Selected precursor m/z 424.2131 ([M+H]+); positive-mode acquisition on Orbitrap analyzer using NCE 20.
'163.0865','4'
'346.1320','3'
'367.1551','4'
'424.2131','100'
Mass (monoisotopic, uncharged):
423.2059
What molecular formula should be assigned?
C26H25N5O
What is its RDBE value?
17
Putative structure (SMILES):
CN1CCN(c2ccc(-c3ccc(NC(=O)c4cccc5ccccc45)cc3)nn2)CC1
